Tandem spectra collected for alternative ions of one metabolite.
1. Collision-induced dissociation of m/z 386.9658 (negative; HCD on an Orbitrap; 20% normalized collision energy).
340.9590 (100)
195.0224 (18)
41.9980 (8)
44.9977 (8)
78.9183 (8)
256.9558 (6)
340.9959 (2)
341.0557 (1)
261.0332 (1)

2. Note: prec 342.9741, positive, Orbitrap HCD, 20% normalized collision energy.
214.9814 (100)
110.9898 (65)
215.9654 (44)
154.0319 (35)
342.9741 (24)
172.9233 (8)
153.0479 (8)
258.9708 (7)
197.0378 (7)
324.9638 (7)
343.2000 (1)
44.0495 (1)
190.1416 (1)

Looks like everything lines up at 341.9676 from 386.9658 as [M+HCOO]-; 341.9668 from 342.9741 as [M+H]+ neutral.
{"formula": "C12H11BrN2O3S", "fragments": "from the [M+HCOO]- precursor, 340.9590 C12H10BrN2O3S-, 256.9558 C8H6BrN2O3-, 195.0224 C8H7N2O2S-, 78.9183 Br-, 41.9980 CNO-", "smiles": "O=C(NCCNC(=O)c1cccs1)c1ccc(Br)o1"}
